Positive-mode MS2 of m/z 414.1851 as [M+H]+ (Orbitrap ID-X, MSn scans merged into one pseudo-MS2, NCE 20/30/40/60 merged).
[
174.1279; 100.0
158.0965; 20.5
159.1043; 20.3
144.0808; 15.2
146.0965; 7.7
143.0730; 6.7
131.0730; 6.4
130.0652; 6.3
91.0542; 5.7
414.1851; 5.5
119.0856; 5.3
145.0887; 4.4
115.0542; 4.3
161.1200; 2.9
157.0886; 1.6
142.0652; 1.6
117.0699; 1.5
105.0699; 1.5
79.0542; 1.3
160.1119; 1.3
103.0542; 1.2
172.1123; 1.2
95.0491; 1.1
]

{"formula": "C22H27N3O3S", "rdbe": "11", "groups": "amide, aniline nitrogen, sulfonamide, benzene ring", "smiles": "Cc1cc(C)c2c(c1)N(CC(=O)N1c3ccc(S(N)(=O)=O)cc3CC1C)CCC2"}
